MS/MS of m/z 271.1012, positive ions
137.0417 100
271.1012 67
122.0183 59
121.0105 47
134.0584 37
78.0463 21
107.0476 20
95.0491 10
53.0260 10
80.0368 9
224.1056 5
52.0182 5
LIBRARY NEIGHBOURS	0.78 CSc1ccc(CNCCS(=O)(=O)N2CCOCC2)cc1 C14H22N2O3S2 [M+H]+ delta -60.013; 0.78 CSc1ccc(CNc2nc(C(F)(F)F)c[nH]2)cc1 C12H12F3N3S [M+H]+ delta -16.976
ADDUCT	[M+H]+
CANDIDATE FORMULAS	C14H14N4S (0.0 ppm), C13H16ClFN2O (+1.5 ppm), C10H17ClF2N2O2 (-2.7 ppm), C11H21ClFO2P (-4.6 ppm), C13H18O4S (+5.0 ppm); 13 CHNOPSFCl formulas within 5 ppm
FORMULA	C14H14N4S
SMILES	CSc1ccc(CNc2cnc3[nH]ncc3c2)cc1
INSTRUMENT	Orbitrap ID-X, MSn scans merged into one pseudo-MS2
COLLISION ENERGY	NCE 20/40/45/60 merged
